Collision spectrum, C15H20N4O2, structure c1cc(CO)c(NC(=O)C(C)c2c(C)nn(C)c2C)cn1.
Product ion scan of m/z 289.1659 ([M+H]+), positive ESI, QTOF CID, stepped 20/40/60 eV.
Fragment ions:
183.1132,999
137.1077,599
107.0609,54
80.0501,32
108.0684,25
82.0657,23
81.0578,23
122.0842,22
109.0772,21
289.1661,21
